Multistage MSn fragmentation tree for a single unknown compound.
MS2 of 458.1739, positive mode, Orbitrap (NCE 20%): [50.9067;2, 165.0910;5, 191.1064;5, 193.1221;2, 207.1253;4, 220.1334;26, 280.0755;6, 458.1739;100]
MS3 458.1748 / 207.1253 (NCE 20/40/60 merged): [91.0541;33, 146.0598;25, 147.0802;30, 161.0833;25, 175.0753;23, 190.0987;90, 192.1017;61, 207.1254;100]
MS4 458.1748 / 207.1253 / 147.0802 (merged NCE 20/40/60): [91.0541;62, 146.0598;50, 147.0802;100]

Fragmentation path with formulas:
C23H28N3O5S+, minus C11H11N2O3S gives C12H17NO2+, minus C2H6NO gives C10H11O+
Ion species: [M+H]+. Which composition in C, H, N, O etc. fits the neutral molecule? C23H27N3O5S. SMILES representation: CCOC(=O)c1sc2nc(CN3CCc4cc(OC)c(OC)cc4C3C)[nH]c(=O)c2c1C.
